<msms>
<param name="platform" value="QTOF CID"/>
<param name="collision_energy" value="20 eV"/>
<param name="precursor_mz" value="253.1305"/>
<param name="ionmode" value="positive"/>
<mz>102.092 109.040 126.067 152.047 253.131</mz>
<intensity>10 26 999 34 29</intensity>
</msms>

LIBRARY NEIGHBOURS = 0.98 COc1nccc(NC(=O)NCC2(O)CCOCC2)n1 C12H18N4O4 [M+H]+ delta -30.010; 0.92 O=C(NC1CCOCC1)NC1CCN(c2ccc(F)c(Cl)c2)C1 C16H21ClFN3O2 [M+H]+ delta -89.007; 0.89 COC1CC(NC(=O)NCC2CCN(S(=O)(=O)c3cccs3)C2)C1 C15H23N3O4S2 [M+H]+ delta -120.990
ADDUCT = [M+H]+
NEUTRAL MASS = 252.1222
FORMULA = C11H16N4O3
PRECURSOR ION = C11H17N4O3+
SMILES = COc1nccc(NC(=O)NC2(CO)CCC2)n1
